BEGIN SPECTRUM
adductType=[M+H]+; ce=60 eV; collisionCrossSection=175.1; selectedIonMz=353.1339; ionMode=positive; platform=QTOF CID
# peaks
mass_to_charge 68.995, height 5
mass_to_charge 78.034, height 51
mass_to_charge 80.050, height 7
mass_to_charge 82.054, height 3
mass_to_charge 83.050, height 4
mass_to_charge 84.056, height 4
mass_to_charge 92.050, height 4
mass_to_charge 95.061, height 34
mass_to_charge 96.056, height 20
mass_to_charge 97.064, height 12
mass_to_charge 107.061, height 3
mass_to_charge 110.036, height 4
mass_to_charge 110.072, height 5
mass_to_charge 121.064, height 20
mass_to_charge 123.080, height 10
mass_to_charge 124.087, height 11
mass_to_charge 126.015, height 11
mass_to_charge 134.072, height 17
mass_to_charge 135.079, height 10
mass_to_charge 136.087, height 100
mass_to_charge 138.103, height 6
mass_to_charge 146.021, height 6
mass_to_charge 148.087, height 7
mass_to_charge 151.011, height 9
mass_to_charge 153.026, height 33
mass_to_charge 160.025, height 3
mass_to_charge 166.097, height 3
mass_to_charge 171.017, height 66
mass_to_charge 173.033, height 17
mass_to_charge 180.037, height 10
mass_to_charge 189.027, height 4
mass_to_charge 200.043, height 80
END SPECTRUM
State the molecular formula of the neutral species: C15H15F3N6O
Substructures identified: aniline nitrogen; nitrile; pyridine; trifluoromethyl
SMILES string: Cc1nnc(C2OCCC2CNc2ccc(C(F)(F)F)c(C#N)n2)[nH]1
